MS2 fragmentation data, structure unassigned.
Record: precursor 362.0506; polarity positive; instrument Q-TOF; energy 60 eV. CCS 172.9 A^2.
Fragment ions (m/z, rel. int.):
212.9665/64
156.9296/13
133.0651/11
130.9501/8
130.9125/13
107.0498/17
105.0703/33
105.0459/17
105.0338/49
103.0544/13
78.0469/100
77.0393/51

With [M+H]+ as the ion type, we get M = 362.0506 - 1.0073 = 361.0433.
The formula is C16H16BrN3O2 (+2.0 ppm, RDBE 10).
Here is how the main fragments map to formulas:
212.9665 C7H6BrN2O+, loss of C9H11NO
105.0703 C8H9+, loss of C8H8BrN3O2
105.0338 C7H5O+, loss of C9H12BrN3O
78.0469 C6H6+, loss of C10H11BrN3O2
77.0393 C6H5+, loss of C10H12BrN3O2; phenyl
Portions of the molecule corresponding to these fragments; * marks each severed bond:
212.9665 *C(=O)c1[nH]nc(C2CC2)c1Br
105.0338 *Cc1ccccc1O*
78.0469 *c1ccccc1*
77.0393 *c1ccccc1*
Final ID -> O=C(NCC1Cc2ccccc2O1)c1[nH]nc(C2CC2)c1Br | C16H16BrN3O2
